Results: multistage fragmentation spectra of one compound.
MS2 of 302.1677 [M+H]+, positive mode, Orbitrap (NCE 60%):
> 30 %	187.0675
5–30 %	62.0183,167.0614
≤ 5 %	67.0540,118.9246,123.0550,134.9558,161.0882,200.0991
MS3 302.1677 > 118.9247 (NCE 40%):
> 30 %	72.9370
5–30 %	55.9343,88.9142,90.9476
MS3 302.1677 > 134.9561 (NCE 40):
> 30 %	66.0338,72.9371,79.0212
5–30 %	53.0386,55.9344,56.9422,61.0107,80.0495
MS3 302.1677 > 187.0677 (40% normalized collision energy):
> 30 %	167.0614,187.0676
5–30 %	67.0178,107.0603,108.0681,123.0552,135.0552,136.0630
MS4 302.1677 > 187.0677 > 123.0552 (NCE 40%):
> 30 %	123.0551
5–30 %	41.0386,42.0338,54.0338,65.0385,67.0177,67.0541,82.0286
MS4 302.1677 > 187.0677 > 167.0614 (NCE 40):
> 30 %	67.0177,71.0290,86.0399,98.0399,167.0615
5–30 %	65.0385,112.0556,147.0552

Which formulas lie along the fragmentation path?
C14H22F2N3O2+ -(C6H13NO)-> C8H9F2N2O+ -(C2H2F2)-> C6H7N2O+
C14H22F2N3O2+ -(C6H13NO)-> C8H9F2N2O+ -(FH)-> C8H8FN2O+
Formula	C14H21F2N3O2
Smiles	Cc1nn(CC(F)F)c(C)c1C(=O)N(C)C1CCCOC1
